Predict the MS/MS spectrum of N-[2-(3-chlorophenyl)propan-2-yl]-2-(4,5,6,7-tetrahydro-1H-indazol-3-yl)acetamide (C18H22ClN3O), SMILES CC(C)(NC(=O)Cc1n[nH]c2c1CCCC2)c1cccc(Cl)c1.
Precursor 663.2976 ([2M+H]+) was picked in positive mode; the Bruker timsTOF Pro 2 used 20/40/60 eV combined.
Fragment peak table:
• m_z = 180.1142 int = 100
• m_z = 332.1532 int = 82
• m_z = 135.0926 int = 24
• m_z = 163.0877 int = 16
• m_z = 153.0472 int = 16
• m_z = 125.0158 int = 2
CCS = 245.9
